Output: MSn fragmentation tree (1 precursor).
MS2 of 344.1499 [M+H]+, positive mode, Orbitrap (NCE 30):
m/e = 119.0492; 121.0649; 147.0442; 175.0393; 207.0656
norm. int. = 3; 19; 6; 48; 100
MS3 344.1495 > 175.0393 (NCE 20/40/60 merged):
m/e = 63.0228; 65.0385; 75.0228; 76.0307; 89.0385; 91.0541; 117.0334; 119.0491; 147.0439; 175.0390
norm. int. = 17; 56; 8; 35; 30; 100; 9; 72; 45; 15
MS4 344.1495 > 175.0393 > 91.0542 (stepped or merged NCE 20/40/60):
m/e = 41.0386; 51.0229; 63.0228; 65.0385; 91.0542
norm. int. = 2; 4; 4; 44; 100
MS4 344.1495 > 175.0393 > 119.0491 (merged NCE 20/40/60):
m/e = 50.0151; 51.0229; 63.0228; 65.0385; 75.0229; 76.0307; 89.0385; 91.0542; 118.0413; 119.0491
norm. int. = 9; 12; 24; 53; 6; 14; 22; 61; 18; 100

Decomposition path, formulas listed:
C19H22NO5+ -(C9H15NO2)-> C10H7O3+ -(C3O3)-> C7H7+
C19H22NO5+ -(C9H15NO2)-> C10H7O3+ -(C2O2)-> C8H7O+
{"formula": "C19H21NO5", "class": "Phenylpropanoids and polyketides / Cinnamic acids and derivatives", "name": "N-Trans-Sinapoyltyramine", "smiles": "COc1cc(C=CC(=O)NCCc2ccc(O)cc2)cc(OC)c1O"}
